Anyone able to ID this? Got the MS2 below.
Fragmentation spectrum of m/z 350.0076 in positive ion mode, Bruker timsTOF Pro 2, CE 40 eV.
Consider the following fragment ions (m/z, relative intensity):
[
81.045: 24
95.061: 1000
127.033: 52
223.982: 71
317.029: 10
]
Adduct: [M+H]+
Fragments: 223.982 C8H7BrN3+; 127.033 C5H7N2S+; 95.061 C5H7N2+
Formula: C13H12BrN5S
Groups: thioether; benzene ring; imidazole; aryl bromide
Smiles: Cn1ccnc1CSc1nnc(-c2ccccc2Br)[nH]1
